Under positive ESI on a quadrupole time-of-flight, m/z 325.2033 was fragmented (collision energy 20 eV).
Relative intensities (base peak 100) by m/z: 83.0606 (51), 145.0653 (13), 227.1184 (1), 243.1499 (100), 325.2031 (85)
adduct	[M+H]+
formula	C19H24N4O
smiles	CN1CCN(C(=O)c2cccc3c2CCC3)CC1c1nccn1C
